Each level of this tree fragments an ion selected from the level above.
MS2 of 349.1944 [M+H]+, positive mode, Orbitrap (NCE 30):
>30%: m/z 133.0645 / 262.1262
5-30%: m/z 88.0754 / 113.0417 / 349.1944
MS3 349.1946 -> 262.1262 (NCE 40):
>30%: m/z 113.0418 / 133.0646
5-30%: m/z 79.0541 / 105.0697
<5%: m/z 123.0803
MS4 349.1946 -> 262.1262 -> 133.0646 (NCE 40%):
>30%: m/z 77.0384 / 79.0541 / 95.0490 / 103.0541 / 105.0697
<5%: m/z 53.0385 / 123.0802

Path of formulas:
C19H29N2O2S+ -(C4H9NO)-> C15H20NOS+ -(C6H11NS)-> C9H9O+
1. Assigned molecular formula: C19H28N2O2S
2. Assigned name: 2,5-dimethyl-N-{[4-(morpholin-4-yl)thian-4-yl]methyl}benzamide
3. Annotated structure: Cc1ccc(C)c(C(=O)NCC2(N3CCOCC3)CCSCC2)c1
